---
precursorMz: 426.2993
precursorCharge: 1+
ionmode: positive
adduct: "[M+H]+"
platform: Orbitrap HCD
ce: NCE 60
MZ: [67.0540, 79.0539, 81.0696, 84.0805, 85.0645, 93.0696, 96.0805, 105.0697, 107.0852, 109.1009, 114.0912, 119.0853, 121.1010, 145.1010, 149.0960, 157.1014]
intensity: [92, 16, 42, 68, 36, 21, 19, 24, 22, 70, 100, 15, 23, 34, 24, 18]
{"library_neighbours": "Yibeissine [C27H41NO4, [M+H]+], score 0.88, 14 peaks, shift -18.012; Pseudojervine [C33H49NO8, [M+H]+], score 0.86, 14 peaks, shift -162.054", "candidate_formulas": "C19H43N3O5S (-0.7 ppm), C22H39F4NO2 (+0.8 ppm), C27H39NO3 (-2.3 ppm), C21H45Cl2N3O (-4.6 ppm); 21 CHNOPSFCl formulas within 5 ppm", "formula": "C27H39NO3", "precursor_ion": "C27H40NO3+", "smiles": "CC1=C2C(=O)C3C(CC=C4CC(O)CCC43C)C2CCC12OC1CC(C)CNC1C2C", "name": "Jervine", "main_family": "Melanthiaceae"}
